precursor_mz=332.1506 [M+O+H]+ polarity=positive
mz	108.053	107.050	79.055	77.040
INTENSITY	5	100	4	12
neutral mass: 315.1471
candidate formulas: C18H21NO4 (+4.3 ppm), C14H23FN3O2P (-8.8 ppm), C15H23ClFN3O (-9.4 ppm); 34 CHNOPSFCl formulas within 10 ppm
formula: C18H21NO4
fragments: 107.050 C7H7O+, 79.055 C6H7+, 77.040 C6H5+
smiles: CCc1ccc2occ(C(=O)NC3CCC(C(=O)O)CC3)c2c1
instrument: Bruker timsTOF Pro 2
collision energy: 60 eV
